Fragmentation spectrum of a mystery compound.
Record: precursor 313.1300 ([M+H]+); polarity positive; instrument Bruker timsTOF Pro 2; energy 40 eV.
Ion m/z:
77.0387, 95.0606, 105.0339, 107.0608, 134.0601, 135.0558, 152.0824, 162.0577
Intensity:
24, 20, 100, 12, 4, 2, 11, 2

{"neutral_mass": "312.1222", "diagnostic_ions": "105.0339 = benzoyl, 77.0387 = phenyl", "formula": "C16H16N4O3", "rdbe": "11", "smiles": "O=C(CNC(=O)c1ccccc1)NCC(=O)Nc1cccnc1"}
